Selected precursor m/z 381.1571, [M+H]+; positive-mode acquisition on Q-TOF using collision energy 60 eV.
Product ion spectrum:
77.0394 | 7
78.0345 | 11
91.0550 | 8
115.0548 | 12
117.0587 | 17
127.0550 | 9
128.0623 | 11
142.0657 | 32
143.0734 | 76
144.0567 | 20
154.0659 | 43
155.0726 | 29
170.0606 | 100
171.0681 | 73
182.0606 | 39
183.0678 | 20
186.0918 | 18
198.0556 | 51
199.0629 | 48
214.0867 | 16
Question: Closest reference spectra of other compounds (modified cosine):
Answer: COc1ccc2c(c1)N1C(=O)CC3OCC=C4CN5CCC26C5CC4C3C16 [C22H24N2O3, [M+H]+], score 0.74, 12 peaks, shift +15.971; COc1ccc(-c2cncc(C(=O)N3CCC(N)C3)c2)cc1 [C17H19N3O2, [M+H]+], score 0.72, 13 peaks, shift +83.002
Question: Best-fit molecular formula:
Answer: C20H20N4O4
Question: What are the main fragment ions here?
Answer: 198.0556 C12H8NO2+; 186.0918 C12H12NO+; 182.0606 C12H8NO+; 170.0606 C11H8NO+; 155.0726 C11H9N+; 154.0659 C11H8N+; 143.0734 C10H9N+; 142.0657 C10H8N+
Question: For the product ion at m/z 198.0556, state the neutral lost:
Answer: C8H13N3O2
Question: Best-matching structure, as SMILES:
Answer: COc1cccc(Oc2ncccc2CNC(=O)c2c(C)c(C)n[nH]c2=O)c1
Question: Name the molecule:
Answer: N-{[2-(3-methoxyphenoxy)pyridin-3-yl]methyl}-5,6-dimethyl-3-oxo-2,3-dihydropyridazine-4-carboxamide
